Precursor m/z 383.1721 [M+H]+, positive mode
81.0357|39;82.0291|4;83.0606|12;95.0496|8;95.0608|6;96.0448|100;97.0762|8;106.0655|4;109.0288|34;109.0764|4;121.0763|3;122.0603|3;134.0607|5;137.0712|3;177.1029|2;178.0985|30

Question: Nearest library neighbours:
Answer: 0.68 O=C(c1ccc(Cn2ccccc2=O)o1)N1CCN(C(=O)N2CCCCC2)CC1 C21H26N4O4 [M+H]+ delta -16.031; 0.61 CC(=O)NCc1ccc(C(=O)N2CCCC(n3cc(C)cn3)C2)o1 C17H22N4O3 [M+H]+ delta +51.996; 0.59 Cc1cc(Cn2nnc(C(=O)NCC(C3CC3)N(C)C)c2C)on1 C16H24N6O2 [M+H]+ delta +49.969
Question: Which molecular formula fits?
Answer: C20H22N4O4
Question: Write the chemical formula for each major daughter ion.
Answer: 178.0985 C9H12N3O+, 109.0288 C6H5O2+, 96.0448 C5H6NO+
Question: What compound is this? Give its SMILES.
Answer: Cc1cc(CN2CCN(C(=O)c3ccc(Cn4ccccc4=O)o3)CC2)on1
Question: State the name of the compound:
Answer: 1-[(5-{4-[(3-methyl-1,2-oxazol-5-yl)methyl]piperazine-1-carbonyl}furan-2-yl)methyl]-1,2-dihydropyridin-2-one
Question: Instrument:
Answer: Bruker timsTOF Pro 2
Question: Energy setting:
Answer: 60 eV
Question: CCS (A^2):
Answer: 184.3
